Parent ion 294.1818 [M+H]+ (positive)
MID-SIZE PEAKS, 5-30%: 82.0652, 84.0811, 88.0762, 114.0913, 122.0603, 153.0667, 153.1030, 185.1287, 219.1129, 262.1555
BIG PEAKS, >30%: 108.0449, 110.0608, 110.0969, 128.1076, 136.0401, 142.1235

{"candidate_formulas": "C15H23N3O3 (+2.0 ppm), C13H20FN7 (-6.5 ppm), C15H23F4N (-7.3 ppm); 13 CHNOPSFCl formulas within 10 ppm", "formula": "C15H23N3O3", "precursor_ion": "C15H24N3O3+", "smiles": "C(=O)(NCC1CCCN1CCOC)c1cccc(=O)n1C", "instrument": "Bruker timsTOF Pro 2", "collision_energy": "40 eV", "ccs": "171.2"}
